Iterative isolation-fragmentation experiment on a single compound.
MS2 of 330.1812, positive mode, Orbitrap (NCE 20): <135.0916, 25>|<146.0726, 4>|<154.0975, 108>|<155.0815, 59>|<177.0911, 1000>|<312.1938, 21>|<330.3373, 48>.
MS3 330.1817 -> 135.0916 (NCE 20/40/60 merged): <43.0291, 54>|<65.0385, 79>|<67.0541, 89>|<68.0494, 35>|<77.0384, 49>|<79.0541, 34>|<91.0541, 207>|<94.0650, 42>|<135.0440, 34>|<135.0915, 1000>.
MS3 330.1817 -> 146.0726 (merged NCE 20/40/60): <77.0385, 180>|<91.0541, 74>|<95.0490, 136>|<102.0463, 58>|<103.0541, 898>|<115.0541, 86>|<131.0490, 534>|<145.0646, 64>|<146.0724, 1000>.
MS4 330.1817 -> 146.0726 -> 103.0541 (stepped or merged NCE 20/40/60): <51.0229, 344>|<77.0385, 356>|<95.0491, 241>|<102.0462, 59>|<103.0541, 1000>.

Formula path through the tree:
C18H24N3O3+ -(C8H14N3O2)-> C10H10O+ -(C2H3O)-> C8H7+
1. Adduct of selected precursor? [M+H]+
2. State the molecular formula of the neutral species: C18H23N3O3
3. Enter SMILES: COc1cc2c(cc1OC)C(NC(=O)c1cc(C(C)C)[nH]n1)CC2
